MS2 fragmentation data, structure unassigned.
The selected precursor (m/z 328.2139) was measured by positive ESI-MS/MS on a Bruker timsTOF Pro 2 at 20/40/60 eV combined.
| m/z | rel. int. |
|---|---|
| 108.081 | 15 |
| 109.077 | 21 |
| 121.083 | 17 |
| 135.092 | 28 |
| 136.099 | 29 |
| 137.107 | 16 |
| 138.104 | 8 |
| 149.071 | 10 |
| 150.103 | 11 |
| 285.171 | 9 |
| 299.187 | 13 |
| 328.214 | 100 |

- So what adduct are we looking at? [M+H]+
- m/z 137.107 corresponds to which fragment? C8H13N2+
- What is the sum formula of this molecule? C18H25N5O
- Detected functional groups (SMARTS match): amide; secondary amine; pyridine; pyrrolidine; pyrazole
- Please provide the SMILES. Cc1cc(CNC(=O)C2CNCC2c2cnn(C)c2C)cc(C)n1
